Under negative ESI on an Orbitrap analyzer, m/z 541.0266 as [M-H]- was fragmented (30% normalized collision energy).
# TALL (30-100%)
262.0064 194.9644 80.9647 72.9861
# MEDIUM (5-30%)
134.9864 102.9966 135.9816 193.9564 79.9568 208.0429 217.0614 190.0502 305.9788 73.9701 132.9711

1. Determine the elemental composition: C18H18N6O8S3
2. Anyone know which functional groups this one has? carboxylic acid, amide, lactam, alcohol, sulfonic acid, thioether, benzene ring
3. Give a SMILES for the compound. O=C(O)C1=C(CSc2nnnn2CS(=O)(=O)O)CSC2C(NC(=O)C(O)c3ccccc3)C(=O)N12
4. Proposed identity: Cefonicid
